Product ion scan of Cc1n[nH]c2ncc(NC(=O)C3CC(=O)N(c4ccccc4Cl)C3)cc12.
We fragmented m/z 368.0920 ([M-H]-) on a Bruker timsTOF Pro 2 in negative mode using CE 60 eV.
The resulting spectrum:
large [above 30% of base peak] at m/z 106.0438,158.0609,159.0317,186.0541,201.0757.
small [below 5%] at m/z 173.0404,185.1018.
